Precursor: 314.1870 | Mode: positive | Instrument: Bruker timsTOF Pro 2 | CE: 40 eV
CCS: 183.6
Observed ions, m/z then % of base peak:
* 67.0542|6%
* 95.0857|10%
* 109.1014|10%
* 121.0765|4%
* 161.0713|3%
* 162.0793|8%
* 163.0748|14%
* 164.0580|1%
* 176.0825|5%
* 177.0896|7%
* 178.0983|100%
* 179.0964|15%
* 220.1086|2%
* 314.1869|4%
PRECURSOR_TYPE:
[M+H]+
What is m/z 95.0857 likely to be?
C7H11+
Q: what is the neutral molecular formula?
C18H23N3O2
Top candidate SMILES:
O=C(CC1CC2CCC1C2)Nc1ccc2c(c1)n(C)c(=O)n2C
What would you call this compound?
2-{bicyclo[2.2.1]heptan-2-yl}-N-(1,3-dimethyl-2-oxo-2,3-dihydro-1H-1,3-benzodiazol-5-yl)acetamide
